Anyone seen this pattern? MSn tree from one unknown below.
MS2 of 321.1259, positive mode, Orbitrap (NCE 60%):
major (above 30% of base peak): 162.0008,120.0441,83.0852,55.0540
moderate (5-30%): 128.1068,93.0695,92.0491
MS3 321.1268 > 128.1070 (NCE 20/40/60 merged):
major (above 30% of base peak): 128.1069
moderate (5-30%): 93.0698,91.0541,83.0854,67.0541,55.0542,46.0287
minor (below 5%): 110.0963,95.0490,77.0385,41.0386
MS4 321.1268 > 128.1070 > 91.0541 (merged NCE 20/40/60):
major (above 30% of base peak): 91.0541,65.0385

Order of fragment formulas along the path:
C16H21N2O3S+ -(C9H7NO2S)-> C7H14NO+ -(H7NO)-> C7H7+
{"adduct": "[M+H]+", "formula": "C16H20N2O3S", "smiles": "COC(=O)c1ccccc1NC(=S)NC(=O)C1CCCCC1"}
